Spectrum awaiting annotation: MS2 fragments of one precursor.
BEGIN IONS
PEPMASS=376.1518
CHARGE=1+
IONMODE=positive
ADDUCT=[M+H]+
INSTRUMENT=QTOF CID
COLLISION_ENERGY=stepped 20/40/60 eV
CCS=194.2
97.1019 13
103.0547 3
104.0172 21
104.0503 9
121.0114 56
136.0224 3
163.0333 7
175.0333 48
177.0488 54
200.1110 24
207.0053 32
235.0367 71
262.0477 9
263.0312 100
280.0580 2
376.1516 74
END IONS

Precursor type [M+H]+; M(neutral) = 376.1518 - 1.0073 = 375.1445 Da.
92 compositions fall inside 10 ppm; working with C19H25N3OS2 (+1.7 ppm; RDBE 9).
So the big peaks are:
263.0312 C12H11N2OS2+, loss of C7H15N
235.0367 C11H11N2S2+, loss of C8H15NO
207.0053 C9H7N2S2+, loss of C10H19NO
200.1110 C10H18NOS+, loss of C9H8N2S
177.0488 C9H9N2S+, loss of C10H17NOS
175.0333 C9H7N2S+, loss of C10H19NOS
104.0503 C7H6N+, loss of C12H20N2OS2
104.0172 C3H6NOS+, loss of C16H20N2S
97.1019 C7H13+, loss of C12H13N3OS2
Fragment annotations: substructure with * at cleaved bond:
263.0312 *C(=O)C(C)SCc1nnc(-c2ccccc2)s1
235.0367 *C(C)SCc1nnc(-c2ccccc2)s1
207.0053 *SCc1nnc(-c2ccccc2)s1
200.1110 *SC(C)C(=O)NC1CCCCC1C
Verdict: CC(SCc1nnc(-c2ccccc2)s1)C(=O)NC1CCCCC1C (formula C19H25N3OS2).
